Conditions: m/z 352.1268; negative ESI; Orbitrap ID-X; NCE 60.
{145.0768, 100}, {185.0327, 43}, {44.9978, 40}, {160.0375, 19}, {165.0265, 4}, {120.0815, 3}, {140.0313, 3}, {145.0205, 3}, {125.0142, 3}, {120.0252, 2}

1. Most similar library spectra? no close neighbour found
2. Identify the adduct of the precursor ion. [M+HCOO]-
3. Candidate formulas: C16H16F3N3 (-3.4 ppm), C8H18ClN9O2 (+4.6 ppm), C11H22FN5S2 (-4.8 ppm); 14 CHNOPSFCl formulas within 5 ppm
4. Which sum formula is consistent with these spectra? C16H16F3N3
5. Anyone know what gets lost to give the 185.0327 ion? C9H13NO2
6. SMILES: Cc1cc(C)cc(NC(N)=Nc2ccccc2C(F)(F)F)c1
7. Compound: 1A-116
